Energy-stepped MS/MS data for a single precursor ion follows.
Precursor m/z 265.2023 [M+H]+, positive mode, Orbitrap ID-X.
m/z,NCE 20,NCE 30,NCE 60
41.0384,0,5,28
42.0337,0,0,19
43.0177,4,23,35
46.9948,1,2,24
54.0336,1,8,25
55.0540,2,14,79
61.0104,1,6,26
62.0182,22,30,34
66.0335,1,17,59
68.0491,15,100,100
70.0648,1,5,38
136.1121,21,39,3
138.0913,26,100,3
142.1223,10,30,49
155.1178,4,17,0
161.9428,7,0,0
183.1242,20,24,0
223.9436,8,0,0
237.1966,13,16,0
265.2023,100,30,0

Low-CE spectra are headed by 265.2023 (C14H25N4O+); high-CE spectra are headed by 68.0491 (C4H6N+).
1. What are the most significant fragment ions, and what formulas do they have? 183.1242 C8H15N4O+; 70.0648 C4H8N+; 68.0491 C4H6N+; 55.0540 C4H7+; 54.0336 C3H4N+; 43.0177 C2H3O+; 42.0337 C2H4N+; 41.0384 C3H5+
2. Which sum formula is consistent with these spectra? C14H24N4O
3. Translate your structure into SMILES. n1nn(CC2(C)COC2)cc1CNC1CCCCC1
